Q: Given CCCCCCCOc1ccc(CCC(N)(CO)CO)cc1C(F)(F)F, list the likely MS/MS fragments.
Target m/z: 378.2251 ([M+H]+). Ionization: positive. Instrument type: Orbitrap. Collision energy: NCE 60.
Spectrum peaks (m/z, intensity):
data = {
    55.054: 39,
    57.070: 95,
    127.035: 18,
    129.070: 22,
    133.028: 57,
    151.039: 100,
    155.030: 81,
    157.065: 12,
    159.080: 22,
    164.043: 16,
    175.037: 66,
    177.071: 14,
    179.067: 22,
    181.046: 27,
    195.062: 18,
    207.062: 44
}
